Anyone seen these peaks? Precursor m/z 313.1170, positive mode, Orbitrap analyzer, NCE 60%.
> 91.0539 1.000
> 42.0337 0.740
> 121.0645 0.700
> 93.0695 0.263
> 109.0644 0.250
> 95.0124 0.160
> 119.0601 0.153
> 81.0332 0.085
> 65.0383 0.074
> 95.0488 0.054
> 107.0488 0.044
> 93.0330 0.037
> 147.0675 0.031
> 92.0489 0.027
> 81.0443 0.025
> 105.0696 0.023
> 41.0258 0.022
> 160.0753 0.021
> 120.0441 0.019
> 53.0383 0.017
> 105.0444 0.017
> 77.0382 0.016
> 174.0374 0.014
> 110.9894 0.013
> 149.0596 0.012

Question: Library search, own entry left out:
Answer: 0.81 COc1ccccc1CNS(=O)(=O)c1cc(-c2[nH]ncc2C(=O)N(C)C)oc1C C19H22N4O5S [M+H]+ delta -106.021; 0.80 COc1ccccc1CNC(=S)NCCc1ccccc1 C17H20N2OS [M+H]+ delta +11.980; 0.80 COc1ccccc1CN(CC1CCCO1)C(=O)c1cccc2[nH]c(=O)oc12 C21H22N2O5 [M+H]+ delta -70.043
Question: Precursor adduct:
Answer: [M+H]+
Question: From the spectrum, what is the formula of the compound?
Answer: C17H16N2O4
Question: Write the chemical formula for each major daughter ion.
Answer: 121.0645 C8H9O+; 91.0539 C7H7+; 42.0337 C2H4N+
Question: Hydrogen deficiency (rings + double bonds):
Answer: 11
Question: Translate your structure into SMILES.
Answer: Cc1ccccc1OCC(=O)NCc1cc(-c2ccco2)on1
